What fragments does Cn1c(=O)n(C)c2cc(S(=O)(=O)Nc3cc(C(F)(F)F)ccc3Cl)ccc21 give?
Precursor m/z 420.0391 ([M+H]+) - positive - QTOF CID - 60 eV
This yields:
92.0497: 0.04 "C6H6N+"
118.0527: 0.04 "C7H6N2+"
119.0609: 0.11 "C7H7N2+"
133.0763: 0.09 "C8H9N2+"
147.0551: 0.05 "C8H7N2O+"
149.0714: 0.02 "C8H9N2O+"
161.0712: 0.13 "C9H9N2O+"
162.0793: 1.00
CCS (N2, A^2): 189.7
